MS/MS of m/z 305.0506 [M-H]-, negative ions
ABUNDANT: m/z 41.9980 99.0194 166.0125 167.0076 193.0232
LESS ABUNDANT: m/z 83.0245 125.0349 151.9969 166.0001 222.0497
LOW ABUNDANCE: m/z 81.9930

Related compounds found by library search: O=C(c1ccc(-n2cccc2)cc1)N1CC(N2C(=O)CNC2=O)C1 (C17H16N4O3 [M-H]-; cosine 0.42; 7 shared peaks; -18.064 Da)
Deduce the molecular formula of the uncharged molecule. C13H11FN4O2S
Peaks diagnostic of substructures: 41.9980 = cyanate
Groups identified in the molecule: imide; urea; benzene ring; thiazole; aryl fluoride
What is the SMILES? Fc1cccc2sc(N3CC(N4C(=O)CNC4=O)C3)nc12
Which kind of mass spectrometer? Orbitrap ID-X
Energy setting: 60% (normalized)
